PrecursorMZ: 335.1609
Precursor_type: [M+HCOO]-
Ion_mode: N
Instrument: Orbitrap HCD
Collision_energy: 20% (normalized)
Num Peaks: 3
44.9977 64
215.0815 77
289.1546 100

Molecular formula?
C16H22N2O3
Peak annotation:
289.1546 C16H21N2O3-, 215.0815 C12H11N2O2-, 44.9977 CHO2-
2D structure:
CC(C)(C)OC(=O)NC(CO)Cc1c[nH]c2ccccc12
Identify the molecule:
Boc-d-tryptophanol
